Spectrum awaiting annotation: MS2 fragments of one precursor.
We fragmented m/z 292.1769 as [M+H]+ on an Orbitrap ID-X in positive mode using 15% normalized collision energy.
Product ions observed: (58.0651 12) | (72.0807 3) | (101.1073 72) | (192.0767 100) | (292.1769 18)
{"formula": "C14H21N5O2", "smiles": "CN(C)C(=O)c1cc(NC(=O)N2CC(N(C)C)C2)ccn1"}
